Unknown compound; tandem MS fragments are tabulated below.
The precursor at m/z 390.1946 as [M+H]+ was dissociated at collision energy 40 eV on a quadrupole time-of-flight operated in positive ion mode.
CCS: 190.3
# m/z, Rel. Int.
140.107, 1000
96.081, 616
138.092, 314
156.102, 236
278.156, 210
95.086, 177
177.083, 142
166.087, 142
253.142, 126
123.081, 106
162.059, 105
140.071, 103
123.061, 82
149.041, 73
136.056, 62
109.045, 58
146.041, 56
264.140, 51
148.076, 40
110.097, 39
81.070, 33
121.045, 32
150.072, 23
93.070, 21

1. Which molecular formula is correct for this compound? C19H24FN5O3
2. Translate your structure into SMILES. Cc1nnnn1C(Cc1ccc(F)cc1)C(=O)N1CCCC(CCC(=O)O)C1
